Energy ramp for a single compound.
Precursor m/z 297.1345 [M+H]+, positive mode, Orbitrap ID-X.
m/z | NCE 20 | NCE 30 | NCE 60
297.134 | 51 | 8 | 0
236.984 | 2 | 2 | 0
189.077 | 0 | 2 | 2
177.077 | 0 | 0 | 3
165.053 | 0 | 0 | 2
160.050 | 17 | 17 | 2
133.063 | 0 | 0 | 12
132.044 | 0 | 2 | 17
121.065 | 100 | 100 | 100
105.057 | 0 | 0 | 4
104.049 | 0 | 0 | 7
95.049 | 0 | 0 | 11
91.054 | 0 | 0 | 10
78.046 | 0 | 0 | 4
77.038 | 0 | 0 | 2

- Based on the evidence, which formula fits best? C16H16N4O2
- What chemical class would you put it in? Benzotriazoles
- What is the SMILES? COc1ccc(CNC(=O)c2ccc3c(c2)nnn3C)cc1
- What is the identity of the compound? N-[(4-METHOXYPHENYL)METHYL]-1-METHYL-1H-1,2,3-BENZOTRIAZOLE-5-CARBOXAMIDE
